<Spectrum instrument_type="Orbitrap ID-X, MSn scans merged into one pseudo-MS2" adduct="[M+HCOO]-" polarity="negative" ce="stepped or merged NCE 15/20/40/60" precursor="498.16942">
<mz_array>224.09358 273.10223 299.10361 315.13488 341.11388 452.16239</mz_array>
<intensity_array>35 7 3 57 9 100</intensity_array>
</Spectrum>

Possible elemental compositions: C25H20FN7O (-0.3 ppm), C20H20F5N7 (+2.6 ppm), C23H25FN5O2P (-3.9 ppm); 110 CHNOPSFCl formulas within 5 ppm. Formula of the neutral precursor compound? C25H20FN7O. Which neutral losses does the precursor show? CH2O2 (formic acid from the adduct) to 452.16239. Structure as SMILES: Cn1cc(-c2ccc3c(Nc4cccc(NC(=O)Nc5cccc(F)c5)c4)ncnc3c2)cn1. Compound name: SP-96.
